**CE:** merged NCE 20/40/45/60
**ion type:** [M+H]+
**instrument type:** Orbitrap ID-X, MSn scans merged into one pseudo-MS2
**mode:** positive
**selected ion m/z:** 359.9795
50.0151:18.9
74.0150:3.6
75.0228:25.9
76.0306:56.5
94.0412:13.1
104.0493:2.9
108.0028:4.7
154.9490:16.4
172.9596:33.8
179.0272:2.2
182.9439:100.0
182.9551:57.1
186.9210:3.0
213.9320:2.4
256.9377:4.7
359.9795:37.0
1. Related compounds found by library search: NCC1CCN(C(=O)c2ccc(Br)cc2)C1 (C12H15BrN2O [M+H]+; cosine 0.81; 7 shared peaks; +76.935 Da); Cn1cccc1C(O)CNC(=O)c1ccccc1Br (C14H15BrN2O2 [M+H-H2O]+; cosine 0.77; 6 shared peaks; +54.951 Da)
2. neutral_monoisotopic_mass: 358.9728
3. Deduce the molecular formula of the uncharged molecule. C15H10BrN3OS
4. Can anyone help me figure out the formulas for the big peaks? 182.9439 C7H4BrO+, 154.9490 C6H4Br+, 76.0306 C6H4+, 75.0228 C6H3+, 74.0150 C6H2+
5. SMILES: O=C(Nc1nc(-c2ccccc2)ns1)c1cccc(Br)c1
6. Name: 3-bromo-N-(3-phenyl-1,2,4-thiadiazol-5-yl)benzamide
